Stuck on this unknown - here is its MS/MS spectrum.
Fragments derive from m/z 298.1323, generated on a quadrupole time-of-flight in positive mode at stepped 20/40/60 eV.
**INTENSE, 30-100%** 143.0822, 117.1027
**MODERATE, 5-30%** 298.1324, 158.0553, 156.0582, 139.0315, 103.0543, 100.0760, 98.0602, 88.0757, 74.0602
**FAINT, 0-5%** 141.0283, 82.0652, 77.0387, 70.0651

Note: [M+H]+ assumed; M = 298.1323 - 1.0073 = 297.1250 Da.
Of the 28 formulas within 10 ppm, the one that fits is C14H20ClN3O2 (+2.1 ppm, RDBE 6).
Fragments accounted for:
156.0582 C8H11ClN+, loss of C6H10N2O2
143.0822 C6H11N2O2+, loss of C8H10ClN
139.0315 C8H8Cl+, loss of C6H13N3O2
117.1027 C5H13N2O+, loss of C9H8ClNO
103.0543 C8H7+, loss of C6H14ClN3O2
100.0760 C5H10NO+, loss of C9H11ClN2O
98.0602 C5H8NO+, loss of C9H13ClN2O
The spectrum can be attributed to 3-[2-(3-chlorophenyl)ethyl]-1-[(morpholin-2-yl)methyl]urea, C14H20ClN3O2, Clc1cccc(CCNC(=O)NCC2CNCCO2)c1.
Remember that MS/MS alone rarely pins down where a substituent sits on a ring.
